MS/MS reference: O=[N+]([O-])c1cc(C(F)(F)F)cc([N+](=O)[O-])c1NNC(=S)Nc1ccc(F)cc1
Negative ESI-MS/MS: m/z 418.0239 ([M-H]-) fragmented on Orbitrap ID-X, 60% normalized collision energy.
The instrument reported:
high: 250.0071 135.0360
mid: 218.9836 187.0119 173.0088 161.0215 159.0057 45.9930
